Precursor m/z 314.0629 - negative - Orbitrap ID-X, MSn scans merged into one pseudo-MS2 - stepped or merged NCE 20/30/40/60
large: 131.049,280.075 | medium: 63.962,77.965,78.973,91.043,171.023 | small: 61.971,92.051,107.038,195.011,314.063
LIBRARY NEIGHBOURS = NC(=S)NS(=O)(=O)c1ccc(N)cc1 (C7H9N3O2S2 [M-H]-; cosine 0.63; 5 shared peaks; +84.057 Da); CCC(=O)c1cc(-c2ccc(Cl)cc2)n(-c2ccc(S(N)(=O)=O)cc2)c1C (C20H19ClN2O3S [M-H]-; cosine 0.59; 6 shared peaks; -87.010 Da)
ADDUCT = [M-H]-
FORMULA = C12H17N3O3S2
FRAGMENTS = 171.023 C6H7N2O2S-, 92.051 C6H6N-, 91.043 C6H5N-, 78.973 HNO2S-, 77.965 NO2S-, 63.962 O2S-, 61.971 NOS-
NAME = 4-({[(tetrahydro-2-furanylmethyl)amino]carbothioyl}amino)benzenesulfonamide
SMILES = NS(=O)(=O)c1ccc(NC(=S)NCC2CCCO2)cc1
